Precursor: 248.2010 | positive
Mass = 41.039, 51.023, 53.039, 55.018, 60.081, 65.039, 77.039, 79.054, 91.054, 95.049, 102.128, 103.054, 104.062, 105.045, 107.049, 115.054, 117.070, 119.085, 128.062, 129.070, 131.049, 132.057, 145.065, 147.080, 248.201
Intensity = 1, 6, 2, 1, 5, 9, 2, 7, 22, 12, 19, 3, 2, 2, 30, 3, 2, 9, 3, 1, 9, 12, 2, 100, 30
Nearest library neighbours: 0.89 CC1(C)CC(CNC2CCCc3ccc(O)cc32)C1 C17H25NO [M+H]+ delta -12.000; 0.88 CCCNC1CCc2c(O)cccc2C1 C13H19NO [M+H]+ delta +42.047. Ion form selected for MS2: [M+H]+. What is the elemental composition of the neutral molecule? C16H25NO. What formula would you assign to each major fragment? 147.080 C10H11O+; 107.049 C7H7O+; 91.054 C7H7+. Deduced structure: CCCN(CCC)C1CCc2cccc(O)c2C1. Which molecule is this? 8-OH-Dpat. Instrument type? Orbitrap ID-X, MSn scans merged into one pseudo-MS2. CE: stepped or merged NCE 20/30/40/60.
